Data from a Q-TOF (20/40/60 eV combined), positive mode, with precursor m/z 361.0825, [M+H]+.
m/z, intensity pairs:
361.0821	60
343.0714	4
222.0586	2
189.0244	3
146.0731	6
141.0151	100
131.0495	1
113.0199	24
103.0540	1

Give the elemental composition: C18H14F2N2O2S
SMILES: COc1ccc(-c2nc(NC(=O)c3ccc(F)cc3F)sc2C)cc1
